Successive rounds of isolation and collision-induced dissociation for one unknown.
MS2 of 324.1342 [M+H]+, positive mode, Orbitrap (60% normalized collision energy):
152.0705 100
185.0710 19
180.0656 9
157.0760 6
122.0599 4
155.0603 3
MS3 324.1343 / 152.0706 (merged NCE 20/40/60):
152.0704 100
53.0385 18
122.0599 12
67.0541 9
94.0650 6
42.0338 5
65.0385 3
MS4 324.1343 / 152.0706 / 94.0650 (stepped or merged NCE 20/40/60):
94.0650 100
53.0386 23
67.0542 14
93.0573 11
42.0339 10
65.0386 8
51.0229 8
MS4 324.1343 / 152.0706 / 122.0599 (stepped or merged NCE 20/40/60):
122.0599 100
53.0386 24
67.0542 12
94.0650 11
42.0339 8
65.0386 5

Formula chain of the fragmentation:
C18H18N3O3+, minus C10H8N2O gives C8H10NO2+, minus C2H2O2 gives C6H8N+
C18H18N3O3+, minus C10H8N2O gives C8H10NO2+, minus CH2O gives C7H8NO+
1. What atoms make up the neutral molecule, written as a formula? C18H17N3O3
2. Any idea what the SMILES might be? Cc1cc(=O)c(OCC(=O)Nc2cccc3cccnc23)cn1C
